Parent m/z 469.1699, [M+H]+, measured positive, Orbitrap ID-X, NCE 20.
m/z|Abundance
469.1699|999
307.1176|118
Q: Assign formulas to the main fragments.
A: 307.1176 C16H19O6+
Q: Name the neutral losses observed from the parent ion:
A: C6H10O5 (an anhydrohexose) to 307.1176
Q: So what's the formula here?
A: C22H28O11
Q: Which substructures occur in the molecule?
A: alcohol, methoxy, glycoside, benzene ring
Q: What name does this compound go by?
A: Prim-O-glucosylcimifugin
Q: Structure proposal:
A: COc1c2c(cc3oc(COC4OC(CO)C(O)C(O)C4O)cc(=O)c13)OC(C(C)(C)O)C2
